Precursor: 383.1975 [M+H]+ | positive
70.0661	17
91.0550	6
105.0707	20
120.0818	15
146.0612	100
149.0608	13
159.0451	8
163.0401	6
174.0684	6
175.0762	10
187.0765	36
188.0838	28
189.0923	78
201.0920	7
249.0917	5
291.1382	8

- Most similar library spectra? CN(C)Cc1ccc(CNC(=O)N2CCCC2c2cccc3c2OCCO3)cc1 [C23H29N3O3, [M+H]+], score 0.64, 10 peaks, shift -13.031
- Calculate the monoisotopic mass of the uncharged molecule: 382.1893
- Which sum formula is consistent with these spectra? C22H26N2O4
- Fragment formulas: 189.0923 C12H13O2+; 187.0765 C12H11O2+; 146.0612 C9H8NO+
- 2D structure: c1cc2c(c(C3CCCN3C(=O)NCc3cccc(COC)c3)c1)OCCO2
- Give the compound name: 2-(2,3-dihydro-1,4-benzodioxin-5-yl)-N-{[3-(methoxymethyl)phenyl]methyl}pyrrolidine-1-carboxamide
- Instrument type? Bruker timsTOF Pro 2
- Collision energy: 40 eV
- Collision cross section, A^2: 188.8
